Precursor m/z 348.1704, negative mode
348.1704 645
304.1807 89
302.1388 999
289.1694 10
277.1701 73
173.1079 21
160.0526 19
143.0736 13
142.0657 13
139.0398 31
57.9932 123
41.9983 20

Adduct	[M-H]-
Neutral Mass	349.1790
Formula	C21H23N3O2
Precursor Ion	C21H22N3O2-
Fragments	304.1807 C20H22N3-; 277.1701 C19H21N2-; 57.9932 CNO2-
Smiles	c1(C=CC(=O)NO)ccc(CNCCc2c(C)[nH]c3ccccc23)cc1
Name	Panobinostat
Instrument	Orbitrap ID-X
Collision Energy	20% (normalized)
